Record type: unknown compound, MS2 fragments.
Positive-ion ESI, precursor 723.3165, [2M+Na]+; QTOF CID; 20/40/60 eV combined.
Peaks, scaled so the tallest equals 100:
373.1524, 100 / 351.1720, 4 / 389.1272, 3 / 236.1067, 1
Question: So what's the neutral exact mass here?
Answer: 350.1630
Question: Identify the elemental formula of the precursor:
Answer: C42H44N4NaO6+
Question: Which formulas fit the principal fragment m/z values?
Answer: 373.1524 C21H22N2NaO3+
Question: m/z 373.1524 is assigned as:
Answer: C21H22N2NaO3+
Question: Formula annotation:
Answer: C21H22N2O3
Question: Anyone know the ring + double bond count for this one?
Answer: 12
Question: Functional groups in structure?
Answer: amide; methoxy; benzene ring; indole
Question: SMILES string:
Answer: COc1ccc(-c2[nH]c3ccccc3c2CCC(=O)N2CCCO2)cc1
